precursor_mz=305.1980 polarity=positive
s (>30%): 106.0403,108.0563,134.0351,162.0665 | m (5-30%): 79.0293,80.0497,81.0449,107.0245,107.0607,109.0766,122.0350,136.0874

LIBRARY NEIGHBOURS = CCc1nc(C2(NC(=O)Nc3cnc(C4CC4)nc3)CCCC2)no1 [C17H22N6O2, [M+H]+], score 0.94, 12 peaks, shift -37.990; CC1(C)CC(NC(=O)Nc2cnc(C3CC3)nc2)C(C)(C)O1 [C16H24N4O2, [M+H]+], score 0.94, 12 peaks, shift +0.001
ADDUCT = [M+H]+
FORMULA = C16H24N4O2
PRECURSOR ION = C16H25N4O2+
FRAGMENTS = 162.0665 C8H8N3O+, 134.0351 C6H4N3O+, 108.0563 C5H6N3+, 106.0403 C5H4N3+, 79.0293 C4H3N2+
GROUPS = alcohol, urea, pyrimidine
SMILES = O=C(NCC1(O)CCCCCC1)Nc1cnc(C2CC2)nc1
INSTRUMENT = Bruker timsTOF Pro 2
COLLISION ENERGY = 60 eV
CCS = 181.6
